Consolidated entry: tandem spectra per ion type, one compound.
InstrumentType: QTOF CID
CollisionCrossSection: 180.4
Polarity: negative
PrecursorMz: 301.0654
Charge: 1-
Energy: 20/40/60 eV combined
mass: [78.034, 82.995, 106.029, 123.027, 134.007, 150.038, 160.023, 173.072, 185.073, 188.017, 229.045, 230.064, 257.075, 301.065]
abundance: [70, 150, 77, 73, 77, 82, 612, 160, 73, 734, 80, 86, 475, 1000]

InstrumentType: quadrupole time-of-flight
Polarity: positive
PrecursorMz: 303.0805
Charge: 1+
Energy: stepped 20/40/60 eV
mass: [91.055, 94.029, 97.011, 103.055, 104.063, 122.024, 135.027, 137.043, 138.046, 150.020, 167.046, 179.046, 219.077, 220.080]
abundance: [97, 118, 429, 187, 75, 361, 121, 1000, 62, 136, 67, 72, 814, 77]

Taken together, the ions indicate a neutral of 302.0727 from 301.0654 as [M-H]-; 302.0732 from 303.0805 as [M+H]+.
{"formula": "C15H14N2O3S", "fragments": "from the [M+H]+ precursor, 219.077 C11H11N2O3+, 150.020 C7H4NO3+, 137.043 C8H9S+, 122.024 C6H4NO2+, 97.011 C5H5S+", "smiles": "O=C(O)c1cccc(C(=O)N2CCCC2c2cccs2)n1"}
